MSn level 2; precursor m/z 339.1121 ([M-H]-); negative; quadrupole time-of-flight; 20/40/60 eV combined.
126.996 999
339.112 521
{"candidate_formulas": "C9H21ClN8O2S (-0.9 ppm), C16H21ClN2O4 (+1.2 ppm), C11H21ClF4N2O3 (+5.0 ppm); 69 CHNOPSFCl formulas within 10 ppm", "formula": "C16H21ClN2O4", "smiles": "CC(=O)NC1CCCN(CCOc2ccc(C(=O)O)cc2Cl)C1"}
